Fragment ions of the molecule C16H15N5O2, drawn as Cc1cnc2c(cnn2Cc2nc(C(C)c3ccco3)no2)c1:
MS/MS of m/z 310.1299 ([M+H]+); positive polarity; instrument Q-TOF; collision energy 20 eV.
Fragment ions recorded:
95.0498:88[C6H7O+] 134.0719:5[C7H8N3+] 146.0717:100[C8H8N3+] 174.0665:2 229.1088:3 310.1308:14[C16H16N5O2+]
